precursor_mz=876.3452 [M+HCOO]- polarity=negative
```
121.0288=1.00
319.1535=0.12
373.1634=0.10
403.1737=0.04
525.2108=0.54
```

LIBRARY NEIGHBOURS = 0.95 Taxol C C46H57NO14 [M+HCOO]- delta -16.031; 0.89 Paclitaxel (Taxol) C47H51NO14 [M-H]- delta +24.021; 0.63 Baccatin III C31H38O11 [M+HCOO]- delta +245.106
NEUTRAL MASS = 831.3466
FORMULA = C45H53NO14
RDBE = 20
CLASS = Prenol lipids / Diterpenoids
SMILES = CC=C(C)C(=O)NC(c1ccccc1)C(O)C(=O)OC1CC2(O)C(OC(=O)c3ccccc3)C3C4(OC(C)=O)COC4CC(O)C3(C)C(=O)C(OC(C)=O)C(=C1C)C2(C)C
NAME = Cephalomannine
REPORTED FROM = Taxus cuspidata, Taxus baccata, Taxus wallichiana, Taxus brevifolia and others
INSTRUMENT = Orbitrap ID-X
COLLISION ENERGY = 20% (normalized)
